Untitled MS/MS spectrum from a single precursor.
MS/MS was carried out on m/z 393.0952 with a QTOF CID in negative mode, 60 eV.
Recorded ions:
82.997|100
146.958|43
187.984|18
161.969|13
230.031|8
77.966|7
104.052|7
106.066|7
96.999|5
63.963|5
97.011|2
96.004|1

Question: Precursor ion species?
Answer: [M-H]-
Question: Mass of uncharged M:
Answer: 394.1021
Question: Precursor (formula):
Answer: C18H21N2O4S2-
Question: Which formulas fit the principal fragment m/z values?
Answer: 230.031 C9H12NO2S2-; 187.984 C6H6NO2S2-; 161.969 C4H4NO2S2-; 146.958 C4H3O2S2-; 82.997 C4H3S-
Question: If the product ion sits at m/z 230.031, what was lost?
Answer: C9H9NO2
Question: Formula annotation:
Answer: C18H22N2O4S2
Question: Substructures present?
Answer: amide; methoxy; sulfonamide; benzene ring; piperidine; thiophene
Question: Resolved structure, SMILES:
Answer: COCc1ccc(NC(=O)C2CCCN(S(=O)(=O)c3cccs3)C2)cc1
